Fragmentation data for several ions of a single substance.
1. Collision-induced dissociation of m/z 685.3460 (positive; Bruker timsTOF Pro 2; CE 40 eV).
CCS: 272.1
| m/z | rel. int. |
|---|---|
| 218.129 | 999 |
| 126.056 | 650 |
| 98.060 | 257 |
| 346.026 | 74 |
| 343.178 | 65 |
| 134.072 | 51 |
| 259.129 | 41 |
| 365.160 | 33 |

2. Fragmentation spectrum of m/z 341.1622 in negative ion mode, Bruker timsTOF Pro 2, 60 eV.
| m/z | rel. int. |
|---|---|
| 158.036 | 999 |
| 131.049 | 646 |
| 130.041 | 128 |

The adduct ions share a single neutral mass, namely 342.1694 from 685.3460 as [2M+H]+, 342.1695 from 341.1622 as [M-H]-.
So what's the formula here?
C18H22N4O3
Major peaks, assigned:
from the [M-H]- precursor, 158.036 C8H4N3O-; 130.041 C7H4N3-
Top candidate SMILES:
O=C(NCC(=O)Nc1ccc(-c2noc(C(C)(C)C)n2)cc1)C1CC1
